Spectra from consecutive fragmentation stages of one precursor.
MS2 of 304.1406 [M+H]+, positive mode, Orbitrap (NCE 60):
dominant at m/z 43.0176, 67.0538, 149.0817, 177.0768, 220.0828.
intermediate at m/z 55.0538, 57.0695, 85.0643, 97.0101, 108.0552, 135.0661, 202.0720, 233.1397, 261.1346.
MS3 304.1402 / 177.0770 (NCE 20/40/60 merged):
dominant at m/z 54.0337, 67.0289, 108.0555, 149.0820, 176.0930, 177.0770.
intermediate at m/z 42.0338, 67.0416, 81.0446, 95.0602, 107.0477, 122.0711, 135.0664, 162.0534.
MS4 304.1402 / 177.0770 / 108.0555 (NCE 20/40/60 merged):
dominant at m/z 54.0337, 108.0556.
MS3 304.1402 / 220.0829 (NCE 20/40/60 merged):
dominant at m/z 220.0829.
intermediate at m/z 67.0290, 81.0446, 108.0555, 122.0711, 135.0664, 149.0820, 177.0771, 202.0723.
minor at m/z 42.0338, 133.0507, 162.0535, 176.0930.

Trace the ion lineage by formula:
C14H18N5O3+, minus C5H8O gives C9H10N5O2+
Formula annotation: C14H17N5O3
Proposed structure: C1CCC(Cn2c(C)cn3c4c(=O)[nH]c(=O)n(C)c4nc23)O1
